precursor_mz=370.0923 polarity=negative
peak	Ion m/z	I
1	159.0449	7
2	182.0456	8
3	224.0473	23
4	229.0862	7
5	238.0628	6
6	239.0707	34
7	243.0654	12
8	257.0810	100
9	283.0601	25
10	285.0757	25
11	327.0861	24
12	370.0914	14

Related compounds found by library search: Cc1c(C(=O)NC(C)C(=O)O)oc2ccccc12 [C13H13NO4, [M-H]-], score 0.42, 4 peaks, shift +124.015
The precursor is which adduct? [M-H]-
exact_mass_neutral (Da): 371.1005
Which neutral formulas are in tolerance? C10H22ClF3N3O4P (+1.9 ppm), C19H17NO7 (-2.5 ppm), C12H22FN3O5S2 (+2.9 ppm); 60 CHNOPSFCl formulas within 5 ppm
Anyone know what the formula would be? C19H17NO7
Main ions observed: 327.0861 C18H15O6-, 285.0757 C16H13O5-, 283.0601 C16H11O5-, 257.0810 C15H13O4-, 239.0707 C15H11O3-
What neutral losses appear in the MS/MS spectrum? CHNO (isocyanic acid) to 327.0861
Identified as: Incyclinide
Predicted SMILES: NC(=O)C1=C(O)C2(O)C(=O)C3=C(O)c4c(O)cccc4CC3CC2CC1=O
Instrument: Orbitrap ID-X, MSn scans merged into one pseudo-MS2
Which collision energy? NCE 20/30/40/60 merged
